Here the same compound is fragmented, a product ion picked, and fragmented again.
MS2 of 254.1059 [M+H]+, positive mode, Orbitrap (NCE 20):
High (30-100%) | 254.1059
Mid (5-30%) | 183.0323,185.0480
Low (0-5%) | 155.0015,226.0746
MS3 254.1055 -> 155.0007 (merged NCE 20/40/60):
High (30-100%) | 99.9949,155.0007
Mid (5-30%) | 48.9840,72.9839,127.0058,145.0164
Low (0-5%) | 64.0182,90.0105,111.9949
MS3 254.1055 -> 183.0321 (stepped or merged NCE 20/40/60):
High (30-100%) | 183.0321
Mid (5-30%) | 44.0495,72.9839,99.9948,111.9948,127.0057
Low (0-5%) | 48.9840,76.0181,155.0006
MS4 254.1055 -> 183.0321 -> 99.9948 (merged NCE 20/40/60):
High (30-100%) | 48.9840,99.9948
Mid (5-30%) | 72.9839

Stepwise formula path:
C12H17ClN3O+ -(C6H13N)-> C6H4ClN2O+
C12H17ClN3O+ -(C4H9N)-> C8H8ClN2O+
Elemental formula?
C12H16ClN3O
Which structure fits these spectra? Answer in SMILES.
C(C)Nc1ncc(C(=O)N2CCCC2)cc1Cl
